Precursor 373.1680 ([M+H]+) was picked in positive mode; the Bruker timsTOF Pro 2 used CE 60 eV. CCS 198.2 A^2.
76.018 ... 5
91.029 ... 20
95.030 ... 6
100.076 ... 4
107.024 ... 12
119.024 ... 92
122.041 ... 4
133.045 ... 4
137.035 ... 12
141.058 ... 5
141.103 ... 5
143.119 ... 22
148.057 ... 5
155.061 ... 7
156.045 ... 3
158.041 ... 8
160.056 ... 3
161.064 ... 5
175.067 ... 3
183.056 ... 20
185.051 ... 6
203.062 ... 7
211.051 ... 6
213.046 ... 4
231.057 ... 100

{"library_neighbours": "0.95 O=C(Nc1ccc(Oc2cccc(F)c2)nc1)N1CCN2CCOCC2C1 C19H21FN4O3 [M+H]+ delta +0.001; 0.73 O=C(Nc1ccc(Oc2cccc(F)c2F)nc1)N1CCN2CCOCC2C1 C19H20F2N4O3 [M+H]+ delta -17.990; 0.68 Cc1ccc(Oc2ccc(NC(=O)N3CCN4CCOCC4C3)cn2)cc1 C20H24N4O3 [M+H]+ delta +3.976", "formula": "C19H21FN4O3", "fragments": "231.057 C12H8FN2O2+; 183.056 C11H7N2O+; 158.041 C10H5FN+; 143.119 C7H15N2O+; 137.035 C6H5N2O2+; 119.024 C6H3N2O+; 107.024 C5H3N2O+; 91.029 C5H3N2+", "smiles": "O=C(Nc1ccc(Oc2ccc(F)cc2)nc1)N1CCN2CCOCC2C1"}
